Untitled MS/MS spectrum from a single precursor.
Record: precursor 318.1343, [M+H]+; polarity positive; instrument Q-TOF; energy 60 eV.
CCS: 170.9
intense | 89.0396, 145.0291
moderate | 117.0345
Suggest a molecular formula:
C17H19NO5
Compound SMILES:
O=C(O)CCN(C(=O)c1coc2ccccc12)C1CCOCC1
